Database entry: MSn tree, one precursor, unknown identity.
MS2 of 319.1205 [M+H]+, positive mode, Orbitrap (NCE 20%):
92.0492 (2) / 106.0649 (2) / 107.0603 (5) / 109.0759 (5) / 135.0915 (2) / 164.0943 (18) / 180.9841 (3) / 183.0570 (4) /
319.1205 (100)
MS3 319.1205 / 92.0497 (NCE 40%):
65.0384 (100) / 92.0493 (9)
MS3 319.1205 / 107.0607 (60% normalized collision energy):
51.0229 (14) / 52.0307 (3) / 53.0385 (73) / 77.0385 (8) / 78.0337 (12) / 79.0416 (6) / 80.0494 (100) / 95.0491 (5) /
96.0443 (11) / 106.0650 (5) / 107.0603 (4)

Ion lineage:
C17H20ClN2O2+, minus C11H14ClNO2 gives C6H6N+
C17H20ClN2O2+, minus C11H13ClO2 gives C6H7N2+
Determine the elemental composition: C17H19ClN2O2. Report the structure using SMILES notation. Cc1cc(OC(C)C(=O)NCc2cccnc2)cc(C)c1Cl.
